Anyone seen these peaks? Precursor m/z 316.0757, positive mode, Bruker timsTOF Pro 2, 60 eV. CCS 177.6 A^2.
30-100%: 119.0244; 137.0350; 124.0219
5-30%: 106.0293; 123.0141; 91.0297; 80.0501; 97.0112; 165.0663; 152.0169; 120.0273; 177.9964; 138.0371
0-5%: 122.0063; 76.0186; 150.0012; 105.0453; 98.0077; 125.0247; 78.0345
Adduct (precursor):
[M+H]+
Which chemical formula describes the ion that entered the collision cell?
C15H14N3O3S+
Write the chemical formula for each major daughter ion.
165.0663 C8H9N2O2+; 137.0350 C6H5N2O2+; 124.0219 C6H6NS+; 123.0141 C6H5NS+; 119.0244 C6H3N2O+; 106.0293 C6H4NO+; 91.0297 C5H3N2+; 80.0501 C5H6N+
Give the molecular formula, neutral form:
C15H13N3O3S
Give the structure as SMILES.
CCn1cc(NC(=O)c2csc(-c3ccco3)n2)ccc1=O
